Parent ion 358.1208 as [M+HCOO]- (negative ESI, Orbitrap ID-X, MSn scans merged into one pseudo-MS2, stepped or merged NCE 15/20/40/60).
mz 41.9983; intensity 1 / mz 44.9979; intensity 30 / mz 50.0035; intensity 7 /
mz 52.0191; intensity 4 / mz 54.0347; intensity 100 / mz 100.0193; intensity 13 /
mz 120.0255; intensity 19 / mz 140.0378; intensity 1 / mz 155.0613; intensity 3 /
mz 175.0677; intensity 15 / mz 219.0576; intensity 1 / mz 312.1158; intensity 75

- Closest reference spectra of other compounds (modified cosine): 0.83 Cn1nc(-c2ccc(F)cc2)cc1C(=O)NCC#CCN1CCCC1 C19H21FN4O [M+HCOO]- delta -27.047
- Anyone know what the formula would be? C17H16FN3O2
- Characteristic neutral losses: CH2O2 (formic acid from the adduct) to 312.1158
- double_bond_equivalents: 11
- Tentative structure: Cn1nc(-c2ccc(F)cc2)cc1C(=O)NCCc1ccoc1
